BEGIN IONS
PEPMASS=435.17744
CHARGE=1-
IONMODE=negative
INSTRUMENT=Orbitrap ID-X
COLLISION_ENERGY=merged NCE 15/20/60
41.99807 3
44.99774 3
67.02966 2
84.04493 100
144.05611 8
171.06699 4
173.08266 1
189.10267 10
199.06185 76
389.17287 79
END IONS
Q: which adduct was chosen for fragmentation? [M+HCOO]-. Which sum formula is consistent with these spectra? C21H22N6O2. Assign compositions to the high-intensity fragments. 389.17287 C21H21N6O2-, 199.06185 C10H7N4O-, 189.10267 C11H13N2O-, 144.05611 C8H6N3-, 84.04493 C4H6NO-. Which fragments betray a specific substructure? 41.99807 = cyanate. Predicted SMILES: O=C(NCc1ccc(-n2ccnc2)nc1)Nc1ccc(CN2CCCC2=O)cc1.
